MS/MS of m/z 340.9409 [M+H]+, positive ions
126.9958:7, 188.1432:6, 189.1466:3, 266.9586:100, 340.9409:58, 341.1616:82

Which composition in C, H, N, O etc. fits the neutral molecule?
C12H9BrN2OS2
What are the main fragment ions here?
266.9586 C10H8BrN2S+; 126.9958 C4H3N2OS+
Calculate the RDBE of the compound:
9
MS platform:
Orbitrap ID-X
Collision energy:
NCE 20%
